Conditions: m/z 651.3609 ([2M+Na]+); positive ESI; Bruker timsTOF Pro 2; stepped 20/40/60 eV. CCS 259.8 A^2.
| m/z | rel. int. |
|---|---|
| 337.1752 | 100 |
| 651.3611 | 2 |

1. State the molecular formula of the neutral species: C16H22N6O
2. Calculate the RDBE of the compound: 9
